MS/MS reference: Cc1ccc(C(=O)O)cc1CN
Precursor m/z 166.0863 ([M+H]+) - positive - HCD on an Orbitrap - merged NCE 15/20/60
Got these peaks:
51.0227: 0.02; 53.0383: 0.02; 77.0382: 0.06; 79.0539: 0.04; 91.0539: 0.10; 95.0488: 0.21;
103.0539: 0.09; 121.0645: 0.14; 149.0593: 1.00
